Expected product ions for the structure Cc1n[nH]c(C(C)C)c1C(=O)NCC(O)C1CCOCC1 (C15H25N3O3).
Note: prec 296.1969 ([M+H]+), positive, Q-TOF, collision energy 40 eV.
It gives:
- Abundant, over 30%: 151.087
- Less abundant, 5 to 30%: 123.056	123.093	133.077
- Low abundance, up to 5%: 83.062	95.061	136.064
